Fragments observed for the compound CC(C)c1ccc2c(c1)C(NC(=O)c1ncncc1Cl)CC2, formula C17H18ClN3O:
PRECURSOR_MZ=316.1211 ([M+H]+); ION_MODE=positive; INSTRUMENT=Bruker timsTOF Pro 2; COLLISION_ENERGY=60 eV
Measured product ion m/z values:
**strong [>30%]** 115.006 [C4H4ClN2+]	158.097 [C11H12N+]	87.995
**medium [5-30%]** 130.017 [C4H5ClN3+]	159.104 [C11H13N+]	117.070 [C9H9+]	131.073 [C9H9N+]	174.128 [C12H16N+]
Ion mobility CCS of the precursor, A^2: 187.2
